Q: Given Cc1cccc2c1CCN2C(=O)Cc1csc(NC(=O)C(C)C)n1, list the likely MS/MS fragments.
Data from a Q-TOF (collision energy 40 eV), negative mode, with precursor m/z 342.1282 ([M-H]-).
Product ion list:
111.0564 ... 100
130.0661 ... 7
132.0819 ... 6
137.9895 ... 20
138.9969 ... 12
183.0362 ... 6
183.0597 ... 6
209.0389 ... 30
224.0823 ... 3
245.0753 ... 2
272.0854 ... 3
342.1277 ... 18
Ion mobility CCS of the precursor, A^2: 190.2
